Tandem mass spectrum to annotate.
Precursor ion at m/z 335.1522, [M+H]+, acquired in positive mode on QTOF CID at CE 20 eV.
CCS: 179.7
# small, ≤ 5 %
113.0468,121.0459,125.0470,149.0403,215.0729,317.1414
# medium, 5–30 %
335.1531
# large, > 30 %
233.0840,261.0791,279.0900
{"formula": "C16H19FN4O3", "smiles": "CC(C)(C)n1cnc(C(=O)NCC(C(=O)O)c2ccc(F)cc2)n1", "name": "3-[(1-tert-butyl-1H-1,2,4-triazol-3-yl)formamido]-2-(4-fluorophenyl)propanoic acid"}
